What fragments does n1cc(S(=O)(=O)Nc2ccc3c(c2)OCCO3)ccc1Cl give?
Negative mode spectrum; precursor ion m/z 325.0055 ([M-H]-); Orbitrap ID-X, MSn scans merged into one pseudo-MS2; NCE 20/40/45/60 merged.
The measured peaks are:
INTENSE: 111.9960 [C5H3ClN-], 205.0172, 206.0013, 268.9790 [C10H6ClN2O3S-], 296.9738 [C11H6ClN2O4S-], 325.0056 [C13H10ClN2O4S-]
MODERATE: 41.0031 [C2HO-], 175.9576 [C5H3ClNO2S-]
